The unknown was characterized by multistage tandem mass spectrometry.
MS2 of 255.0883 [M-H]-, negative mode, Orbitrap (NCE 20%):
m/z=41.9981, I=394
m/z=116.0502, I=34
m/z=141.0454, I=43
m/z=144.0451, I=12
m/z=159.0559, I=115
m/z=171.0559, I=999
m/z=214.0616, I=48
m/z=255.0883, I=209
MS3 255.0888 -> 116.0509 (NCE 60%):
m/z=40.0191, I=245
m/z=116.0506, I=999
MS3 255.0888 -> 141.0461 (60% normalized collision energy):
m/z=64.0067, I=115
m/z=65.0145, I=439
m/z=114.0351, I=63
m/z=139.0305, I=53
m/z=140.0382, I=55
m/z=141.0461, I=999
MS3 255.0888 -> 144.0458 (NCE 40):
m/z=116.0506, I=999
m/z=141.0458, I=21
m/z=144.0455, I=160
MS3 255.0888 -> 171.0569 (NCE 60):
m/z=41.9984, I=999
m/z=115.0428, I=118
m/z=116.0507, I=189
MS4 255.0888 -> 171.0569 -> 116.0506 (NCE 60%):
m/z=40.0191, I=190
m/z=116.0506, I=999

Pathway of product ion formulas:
C13H11N4O2- -(C5H5N3O2)-> C8H6N-
C13H11N4O2- -(C4H6N2O2)-> C9H5N2-
C13H11N4O2- -(C4H5N3O)-> C9H6NO-
C13H11N4O2- -(C3H4N2O)-> C10H7N2O- -(C2HNO)-> C8H6N-
1. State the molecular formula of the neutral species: C13H12N4O2
2. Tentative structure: Cc1noc(CNC(=O)c2cc3ccccc3[nH]2)n1
